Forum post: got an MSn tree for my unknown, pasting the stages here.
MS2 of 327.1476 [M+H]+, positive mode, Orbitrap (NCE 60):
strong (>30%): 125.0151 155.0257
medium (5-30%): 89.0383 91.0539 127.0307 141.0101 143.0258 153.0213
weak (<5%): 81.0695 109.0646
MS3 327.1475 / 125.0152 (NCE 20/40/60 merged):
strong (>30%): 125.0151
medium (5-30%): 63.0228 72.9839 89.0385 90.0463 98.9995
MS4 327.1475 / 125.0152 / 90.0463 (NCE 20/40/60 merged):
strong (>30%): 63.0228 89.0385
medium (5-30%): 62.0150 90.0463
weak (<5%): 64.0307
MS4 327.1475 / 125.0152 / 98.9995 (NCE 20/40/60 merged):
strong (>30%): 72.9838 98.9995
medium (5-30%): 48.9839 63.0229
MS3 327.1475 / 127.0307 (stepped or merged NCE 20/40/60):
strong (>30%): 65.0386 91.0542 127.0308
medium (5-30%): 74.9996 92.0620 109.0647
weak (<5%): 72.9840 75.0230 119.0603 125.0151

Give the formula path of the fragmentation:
C16H24ClN2O3+, minus C9H18N2O3 gives C7H6Cl+, minus Cl gives C7H6+
C16H24ClN2O3+, minus C9H18N2O3 gives C7H6Cl+, minus C2H2 gives C5H4Cl+
C16H24ClN2O3+, minus C9H16N2O3 gives C7H8Cl+
Formula	C16H23ClN2O3
Smiles	COc1ccc(Cl)cc1CN(C)C(=O)NC1CCCOCC1
